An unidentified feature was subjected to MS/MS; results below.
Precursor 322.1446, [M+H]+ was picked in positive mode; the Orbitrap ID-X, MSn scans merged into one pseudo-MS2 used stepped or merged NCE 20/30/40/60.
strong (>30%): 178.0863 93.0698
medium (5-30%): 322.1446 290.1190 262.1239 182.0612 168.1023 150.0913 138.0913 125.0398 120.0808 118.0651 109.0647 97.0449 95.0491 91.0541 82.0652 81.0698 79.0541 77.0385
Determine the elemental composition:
C17H20FNO4
SMILES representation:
c1cc(F)ccc1OCC(=O)N1CCC2(CC1)CC2C(=O)OC
